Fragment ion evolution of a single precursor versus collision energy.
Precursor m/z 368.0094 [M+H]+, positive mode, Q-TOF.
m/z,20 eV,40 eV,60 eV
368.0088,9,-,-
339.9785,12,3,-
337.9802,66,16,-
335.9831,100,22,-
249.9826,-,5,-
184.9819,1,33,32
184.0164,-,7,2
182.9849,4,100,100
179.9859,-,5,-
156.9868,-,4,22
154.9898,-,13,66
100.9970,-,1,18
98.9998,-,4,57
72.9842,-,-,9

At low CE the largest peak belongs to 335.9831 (C15H8Cl2NO4+); by high CE, 182.9849 (C8H4ClO3+) is largest.
Q: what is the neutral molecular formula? C16H11Cl2NO5. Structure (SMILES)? COC(=O)c1cc(NC(=O)c2cc(Cl)c3c(c2)OCO3)ccc1Cl.
